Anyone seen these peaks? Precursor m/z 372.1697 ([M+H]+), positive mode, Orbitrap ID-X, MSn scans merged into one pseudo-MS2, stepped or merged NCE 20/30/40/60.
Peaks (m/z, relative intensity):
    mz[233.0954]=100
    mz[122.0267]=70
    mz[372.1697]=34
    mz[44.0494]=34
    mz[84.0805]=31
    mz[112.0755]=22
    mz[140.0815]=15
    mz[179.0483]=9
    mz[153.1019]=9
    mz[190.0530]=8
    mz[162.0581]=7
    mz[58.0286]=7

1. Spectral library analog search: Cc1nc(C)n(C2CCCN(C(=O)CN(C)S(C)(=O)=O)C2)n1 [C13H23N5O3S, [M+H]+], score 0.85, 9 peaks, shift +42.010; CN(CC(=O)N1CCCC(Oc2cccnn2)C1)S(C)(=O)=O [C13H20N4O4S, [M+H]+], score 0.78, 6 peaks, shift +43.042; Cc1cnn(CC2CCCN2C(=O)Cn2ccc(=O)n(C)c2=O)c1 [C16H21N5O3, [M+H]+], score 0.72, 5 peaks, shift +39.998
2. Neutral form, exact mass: 371.1627
3. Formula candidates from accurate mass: C13H27F2N5OS2 (-0.2 ppm), C15H25N5O4S (-0.8 ppm), C16H31Cl2NO4 (-1.6 ppm), C14H29NO8S (+2.8 ppm), C21H20F3N3 (+4.0 ppm); 34 CHNOPSFCl formulas within 5 ppm
4. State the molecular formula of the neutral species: C15H25N5O4S
5. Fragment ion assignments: 233.0954 C9H17N2O3S+, 122.0267 C3H8NO2S+, 44.0494 C2H6N+
6. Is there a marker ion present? 84.0805 = tetrahydropyridinium (piperidine type)
7. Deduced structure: CN(C)c1nccnc1OC1CCCN(C(=O)CN(C)S(C)(=O)=O)C1
